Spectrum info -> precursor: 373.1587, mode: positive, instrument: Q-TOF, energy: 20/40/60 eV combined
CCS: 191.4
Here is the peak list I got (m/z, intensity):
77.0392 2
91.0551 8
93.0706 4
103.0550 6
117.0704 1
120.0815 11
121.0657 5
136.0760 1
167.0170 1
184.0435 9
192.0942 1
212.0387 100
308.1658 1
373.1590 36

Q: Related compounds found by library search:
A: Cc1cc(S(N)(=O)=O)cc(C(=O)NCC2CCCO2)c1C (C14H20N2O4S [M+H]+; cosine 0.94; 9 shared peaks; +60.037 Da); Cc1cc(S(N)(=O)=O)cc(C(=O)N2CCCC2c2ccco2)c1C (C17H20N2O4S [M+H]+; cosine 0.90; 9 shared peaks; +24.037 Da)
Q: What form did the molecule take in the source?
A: [M+H]+
Q: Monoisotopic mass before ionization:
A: 372.1508
Q: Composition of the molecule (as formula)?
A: C20H24N2O3S
Q: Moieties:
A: amide; sulfonamide; benzene ring; piperidine
Q: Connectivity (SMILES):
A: Cc1cc(S(N)(=O)=O)cc(C(=O)N2CCCCC2c2ccccc2)c1C
